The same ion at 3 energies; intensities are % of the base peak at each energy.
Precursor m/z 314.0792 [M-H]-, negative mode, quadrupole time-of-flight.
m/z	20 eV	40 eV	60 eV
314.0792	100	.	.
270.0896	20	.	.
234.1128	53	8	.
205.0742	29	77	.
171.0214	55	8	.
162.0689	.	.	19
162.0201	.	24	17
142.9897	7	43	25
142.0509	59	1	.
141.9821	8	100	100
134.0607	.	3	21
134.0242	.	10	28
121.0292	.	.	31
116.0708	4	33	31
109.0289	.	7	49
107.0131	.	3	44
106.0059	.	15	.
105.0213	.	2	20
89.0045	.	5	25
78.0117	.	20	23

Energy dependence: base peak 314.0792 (C14H17ClNO5-) at low CE -> 141.9821 (C6H3ClO2-) at high CE.
fragments	270.0896 C13H17ClNO3-, 234.1128 C13H16NO3-, 205.0742 C11H11NO3-, 171.0214 C8H8ClO2-, 162.0201 C8H4NO3-, 142.9897 C6H4ClO2-, 142.0509 C6H8NO3-, 141.9821 C6H3ClO2-
formula	C14H18ClNO5
smiles	CCOc1cc(C(=O)NC(C(=O)O)C(C)C)cc(Cl)c1O
name	(2R)-2-[(3-chloro-5-ethoxy-4-hydroxyphenyl)formamido]-3-methylbutanoic acid
